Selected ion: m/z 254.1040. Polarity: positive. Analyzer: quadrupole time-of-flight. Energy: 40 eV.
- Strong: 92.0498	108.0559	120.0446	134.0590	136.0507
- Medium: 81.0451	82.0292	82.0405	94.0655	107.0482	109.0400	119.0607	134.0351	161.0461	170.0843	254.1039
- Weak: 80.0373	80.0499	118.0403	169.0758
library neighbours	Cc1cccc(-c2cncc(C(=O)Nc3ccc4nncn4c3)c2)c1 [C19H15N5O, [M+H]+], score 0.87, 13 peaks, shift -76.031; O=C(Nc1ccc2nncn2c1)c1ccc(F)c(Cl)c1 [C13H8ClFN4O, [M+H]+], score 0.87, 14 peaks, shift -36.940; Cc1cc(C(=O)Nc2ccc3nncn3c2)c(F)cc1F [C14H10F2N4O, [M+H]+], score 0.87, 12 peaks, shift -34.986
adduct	[M+H]+
candidate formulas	C13H11N5O (+1.4 ppm), C10H12FN5O2 (-3.1 ppm), C11H16N3O2P (-5.1 ppm); 13 CHNOPSFCl formulas within 10 ppm
formula	C13H11N5O
fragments	161.0461 C7H5N4O+, 120.0446 C7H6NO+, 119.0607 C7H7N2+, 94.0655 C6H8N+, 92.0498 C6H6N+
smiles	Cc1cncc(C(=O)Nc2ccc3nncn3c2)c1
name	5-methyl-N-{[1,2,4]triazolo[4,3-a]pyridin-6-yl}pyridine-3-carboxamide
